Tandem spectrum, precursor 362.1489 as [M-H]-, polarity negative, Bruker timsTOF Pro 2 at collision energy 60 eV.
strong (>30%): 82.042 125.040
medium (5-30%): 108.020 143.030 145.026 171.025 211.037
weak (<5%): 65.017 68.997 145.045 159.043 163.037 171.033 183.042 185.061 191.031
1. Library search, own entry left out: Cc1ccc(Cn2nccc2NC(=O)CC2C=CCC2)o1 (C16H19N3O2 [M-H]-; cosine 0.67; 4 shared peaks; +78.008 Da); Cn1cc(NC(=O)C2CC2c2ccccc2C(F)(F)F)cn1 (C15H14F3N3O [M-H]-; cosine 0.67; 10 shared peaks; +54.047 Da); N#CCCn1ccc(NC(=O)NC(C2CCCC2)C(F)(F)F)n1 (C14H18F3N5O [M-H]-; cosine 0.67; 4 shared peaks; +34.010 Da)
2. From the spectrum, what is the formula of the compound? C19H20F3N3O
3. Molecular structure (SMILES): O=C(Nc1ccnn1C1CCCC1)C1CC1c1ccccc1C(F)(F)F
